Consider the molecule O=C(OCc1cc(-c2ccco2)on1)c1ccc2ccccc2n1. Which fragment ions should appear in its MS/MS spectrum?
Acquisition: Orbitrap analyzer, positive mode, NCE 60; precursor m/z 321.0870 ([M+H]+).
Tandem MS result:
mz,intensity
146.0596,100
128.0490,47
95.0123,20
92.0491,4
65.0382,9
